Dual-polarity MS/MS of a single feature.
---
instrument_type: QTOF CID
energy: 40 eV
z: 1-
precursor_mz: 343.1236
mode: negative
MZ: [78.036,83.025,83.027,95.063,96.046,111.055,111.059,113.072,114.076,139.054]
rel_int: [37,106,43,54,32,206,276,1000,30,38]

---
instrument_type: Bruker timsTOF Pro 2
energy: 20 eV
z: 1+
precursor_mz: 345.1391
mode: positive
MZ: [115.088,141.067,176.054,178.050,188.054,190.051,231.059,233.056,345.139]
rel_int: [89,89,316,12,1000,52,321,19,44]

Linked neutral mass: 344.1309 from 343.1236 as [M-H]-; 344.1318 from 345.1391 as [M+H]+
Formula: C17H20N4O2S
Write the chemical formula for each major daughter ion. from the [M-H]- precursor, 113.072 C5H9N2O-; 111.055 C5H7N2O-; 95.063 C5H7N2-; 83.025 C3H3N2O-; 78.036 C5H4N-
Q: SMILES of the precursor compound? Cc1nc(-c2ccccc2)sc1CNC(=O)NCC(=O)NC1CC1
